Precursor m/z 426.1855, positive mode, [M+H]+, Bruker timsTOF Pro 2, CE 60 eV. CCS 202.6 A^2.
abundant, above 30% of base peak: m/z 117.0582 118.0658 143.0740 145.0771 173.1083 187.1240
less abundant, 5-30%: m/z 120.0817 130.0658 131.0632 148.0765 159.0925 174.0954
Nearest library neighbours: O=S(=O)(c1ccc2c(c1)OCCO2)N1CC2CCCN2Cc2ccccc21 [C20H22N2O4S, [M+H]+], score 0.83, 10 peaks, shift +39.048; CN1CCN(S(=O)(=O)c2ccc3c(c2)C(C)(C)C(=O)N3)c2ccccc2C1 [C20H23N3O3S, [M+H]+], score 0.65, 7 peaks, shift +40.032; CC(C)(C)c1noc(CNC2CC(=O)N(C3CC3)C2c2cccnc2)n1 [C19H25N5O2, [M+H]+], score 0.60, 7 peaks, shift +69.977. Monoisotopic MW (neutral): 425.1773. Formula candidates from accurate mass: C10H26F3N9O4S (+0.4 ppm), C23H27N3O3S (+2.1 ppm), C22H32ClNO3S (-2.2 ppm), C20H25F2N3O5 (+4.7 ppm), C20H31N3O3S2 (-5.8 ppm); 135 CHNOPSFCl formulas within 10 ppm. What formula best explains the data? C23H27N3O3S. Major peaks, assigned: 187.1240 C12H15N2+; 145.0771 C9H9N2+; 143.0740 C10H9N+; 118.0658 C8H8N+; 117.0582 C8H7N+. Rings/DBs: 12. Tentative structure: C1c2cc(S(=O)(=O)N3CC4CCCN4Cc4ccccc43)ccc2N(C(C)=O)C1C.
